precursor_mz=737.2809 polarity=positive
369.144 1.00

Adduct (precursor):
[2M+H]+
Elemental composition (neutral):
C20H20N2O5
What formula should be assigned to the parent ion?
C40H41N4O10+
Which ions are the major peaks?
369.144 C20H21N2O5+
Instrument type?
Bruker timsTOF Pro 2
Collision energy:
20 eV
Collision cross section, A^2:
249.2
